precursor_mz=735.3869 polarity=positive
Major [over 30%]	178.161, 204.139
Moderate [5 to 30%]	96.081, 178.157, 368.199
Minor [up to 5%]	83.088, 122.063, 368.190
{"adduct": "[2M+H]+", "formula": "C21H25N3O3", "rdbe": "11", "smiles": "Cc1cc(C(=O)Nc2ccc3c(c2)NC(=O)CO3)c(C)n1C1CCCCC1", "instrument": "Bruker timsTOF Pro 2", "collision_energy": "60 eV", "ccs": "279.5"}
